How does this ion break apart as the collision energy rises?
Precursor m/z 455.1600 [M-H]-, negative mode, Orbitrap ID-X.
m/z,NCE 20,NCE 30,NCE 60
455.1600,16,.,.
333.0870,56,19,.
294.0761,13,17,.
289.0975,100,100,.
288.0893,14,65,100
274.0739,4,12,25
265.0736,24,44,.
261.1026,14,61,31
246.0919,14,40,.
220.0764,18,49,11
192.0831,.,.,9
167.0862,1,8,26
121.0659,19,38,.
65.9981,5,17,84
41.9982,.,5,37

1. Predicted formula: C27H24N2O5
2. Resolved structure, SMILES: c1cc(-c2onc(C)c2NC(=O)OC(C)c2ccccc2)ccc1-c1ccc(CC(=O)O)cc1
